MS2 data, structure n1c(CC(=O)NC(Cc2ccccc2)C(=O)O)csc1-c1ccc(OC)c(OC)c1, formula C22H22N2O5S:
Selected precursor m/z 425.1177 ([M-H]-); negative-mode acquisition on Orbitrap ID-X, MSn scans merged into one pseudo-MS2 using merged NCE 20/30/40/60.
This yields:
MAJOR (>30%)	147.0445, 164.0705
MODERATE (5-30%)	72.0087, 103.0550, 425.1154
MINOR (<5%)	91.0549, 148.0396
